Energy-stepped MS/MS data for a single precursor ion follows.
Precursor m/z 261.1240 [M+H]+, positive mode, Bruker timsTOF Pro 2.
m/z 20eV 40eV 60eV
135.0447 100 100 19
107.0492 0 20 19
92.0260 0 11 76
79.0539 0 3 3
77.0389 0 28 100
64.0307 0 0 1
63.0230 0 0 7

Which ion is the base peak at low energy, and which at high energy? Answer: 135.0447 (C8H7O2+) and 77.0389 (C6H5+), respectively.
Question: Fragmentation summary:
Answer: 135.0447 C8H7O2+, 107.0492 C7H7O+, 92.0260 C6H4O+, 77.0389 C6H5+
Question: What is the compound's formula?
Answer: C14H16N2O3
Question: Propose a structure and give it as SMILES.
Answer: O=C(c1ccc(OC)cc1)N(C)Cc1cc(C)on1
Question: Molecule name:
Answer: 4-methoxy-N-methyl-N-[(5-methyl-1,2-oxazol-3-yl)methyl]benzamide
